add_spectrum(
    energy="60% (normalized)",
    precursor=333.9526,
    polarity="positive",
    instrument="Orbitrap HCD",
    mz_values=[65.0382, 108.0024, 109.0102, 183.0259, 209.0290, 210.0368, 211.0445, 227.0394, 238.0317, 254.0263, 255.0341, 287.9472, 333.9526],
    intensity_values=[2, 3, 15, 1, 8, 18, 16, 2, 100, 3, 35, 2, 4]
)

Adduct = [M+H]+
Neutral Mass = 332.9459
Precursor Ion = C14H9BrNO2S+
Fragments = 255.0341 C14H9NO2S+; 238.0317 C14H8NOS+; 211.0445 C13H9NS+; 210.0368 C13H8NS+; 209.0290 C13H7NS+
Neutral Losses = Br (a bromine radical) to 255.0341
Formula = C14H8BrNO2S
Rdbe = 11
Class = Organoheterocyclic compounds / Benzothiazoles
Groups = carboxylic acid, benzene ring, thiazole, aryl bromide
Smiles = O=C(O)c1ccc2nc(-c3ccccc3Br)sc2c1
